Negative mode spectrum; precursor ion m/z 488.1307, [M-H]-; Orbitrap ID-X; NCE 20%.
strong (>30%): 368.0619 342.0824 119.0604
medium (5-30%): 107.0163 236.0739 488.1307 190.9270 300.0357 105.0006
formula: C23H27N3O5S2
fragments: 368.0619 C16H18NO5S2-; 342.0824 C15H20NO4S2-; 300.0357 C12H14NO4S2-
smiles: CCCS(=O)(=O)c1c(S(=O)(=O)CCC)c2c(C)cccn2c1C(=O)NN=Cc1ccccc1
